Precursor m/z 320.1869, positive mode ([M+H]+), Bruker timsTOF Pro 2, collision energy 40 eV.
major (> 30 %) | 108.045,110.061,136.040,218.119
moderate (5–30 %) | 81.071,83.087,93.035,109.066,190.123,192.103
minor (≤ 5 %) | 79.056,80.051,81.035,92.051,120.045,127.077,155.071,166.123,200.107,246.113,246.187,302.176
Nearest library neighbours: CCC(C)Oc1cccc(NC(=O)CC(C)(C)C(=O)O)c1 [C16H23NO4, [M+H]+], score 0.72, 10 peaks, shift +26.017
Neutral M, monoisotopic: 319.1784
Formula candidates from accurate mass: C16H22FN5O (-3.8 ppm), C18H25NO4 (+4.0 ppm), C8H23F2N7O4 (+5.2 ppm), C18H26ClN3 (-6.0 ppm), C12H26N5O3P (+7.2 ppm); 21 CHNOPSFCl formulas within 10 ppm
From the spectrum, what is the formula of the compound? C18H25NO4
Interpreted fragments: 218.119 C13H16NO2+; 136.040 C7H6NO2+; 110.061 C6H8NO+; 108.045 C6H6NO+; 81.071 C6H9+
Report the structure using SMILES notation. CCC(C)Oc1cccc(NC(=O)C2CCCCC2C(=O)O)c1
